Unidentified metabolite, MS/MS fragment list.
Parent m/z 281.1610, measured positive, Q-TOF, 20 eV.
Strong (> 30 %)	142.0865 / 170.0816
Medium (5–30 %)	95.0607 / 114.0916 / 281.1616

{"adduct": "[M+H]+", "neutral_mass": "280.1535", "precursor_ion": "C13H21N4O3+", "formula": "C13H20N4O3", "smiles": "O=C1C(O)CCCCN1CC(=O)NCc1ccnn1C"}
